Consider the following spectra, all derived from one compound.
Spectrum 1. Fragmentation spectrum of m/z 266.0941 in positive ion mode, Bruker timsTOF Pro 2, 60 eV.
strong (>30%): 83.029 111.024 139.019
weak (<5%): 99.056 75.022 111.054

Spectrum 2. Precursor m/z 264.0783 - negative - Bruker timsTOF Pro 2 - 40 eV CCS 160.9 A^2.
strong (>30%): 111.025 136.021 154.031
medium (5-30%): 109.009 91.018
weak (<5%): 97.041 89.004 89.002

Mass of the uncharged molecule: 265.0868 from 266.0941 as [M+H]+, 265.0856 from 264.0783 as [M-H]-.
{"formula": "C12H12FN3O3", "fragments": "from the [M+H]+ precursor, 139.019 C7H4FO2+, 111.024 C6H4FO+, 99.056 C4H7N2O+, 83.029 C5H4F+", "smiles": "Cc1noc(CCNC(=O)c2cc(F)ccc2O)n1"}
